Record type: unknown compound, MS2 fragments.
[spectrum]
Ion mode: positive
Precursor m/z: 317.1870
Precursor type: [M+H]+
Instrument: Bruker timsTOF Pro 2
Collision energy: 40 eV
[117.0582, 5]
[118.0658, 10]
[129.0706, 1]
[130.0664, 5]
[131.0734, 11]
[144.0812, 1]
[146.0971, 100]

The [M+H]+ assignment implies a neutral mass of 317.1870 - 1.0073 = 316.1797 Da.
The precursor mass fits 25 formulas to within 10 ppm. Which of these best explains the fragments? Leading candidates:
C11H24N8OS +1.1 ppm, 94%
C18H24N2O3 +3.3 ppm, 100%
C16H26F2N2S +3.9 ppm, 94%
C16H21FN6 -4.6 ppm, 100%
C12H25N6O2P +6.5 ppm, 94%
Fragment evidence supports C18H24N2O3 and C16H21FN6 equally; accepted formula C18H24N2O3 at +3.3 ppm with RDBE 8.
Fragment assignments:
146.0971 C10H12N+, loss of C8H13NO3
131.0734 C9H9N+, loss of C9H16NO3
130.0664 C9H8N+, loss of C9H17NO3
118.0658 C8H8N+, loss of C10H17NO3
117.0582 C8H7N+, loss of C10H18NO3
Give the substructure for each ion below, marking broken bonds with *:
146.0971 *CN1c2ccccc2CC1C
131.0734 *N1c2ccccc2CC1C
130.0664 *N1c2ccccc2CC1C
118.0658 *C1Cc2ccccc2N1*
Record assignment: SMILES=COC(=O)C1CCN(C(=O)CN2c3ccccc3CC2C)CC1; formula=C18H24N2O3
